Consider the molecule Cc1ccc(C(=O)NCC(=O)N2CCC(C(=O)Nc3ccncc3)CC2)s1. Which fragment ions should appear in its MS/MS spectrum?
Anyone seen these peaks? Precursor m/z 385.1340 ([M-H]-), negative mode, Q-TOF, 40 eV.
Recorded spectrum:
93.0459[75.3]
99.0216[17.5]
136.0224[8.1]
165.0640[9.2]
180.0142[8.1]
187.0861[17.0]
204.1135[100.0]
CCS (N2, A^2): 200.3
